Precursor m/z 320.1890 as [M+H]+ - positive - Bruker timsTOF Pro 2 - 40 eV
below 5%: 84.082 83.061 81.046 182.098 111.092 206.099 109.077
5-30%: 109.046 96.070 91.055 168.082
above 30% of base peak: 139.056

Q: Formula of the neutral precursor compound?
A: C16H22FN5O
Q: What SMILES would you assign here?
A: C1(n2ccnn2)CN(Cc2cc(CO)ccc2F)CC1N(C)C
